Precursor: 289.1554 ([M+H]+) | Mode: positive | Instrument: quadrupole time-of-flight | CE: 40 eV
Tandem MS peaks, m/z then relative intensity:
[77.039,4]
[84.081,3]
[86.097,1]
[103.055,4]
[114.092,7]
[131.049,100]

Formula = C16H20N2O3
Smiles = C(=O)(NCc1cc2ccccc2o1)C1CN(CC)CCO1
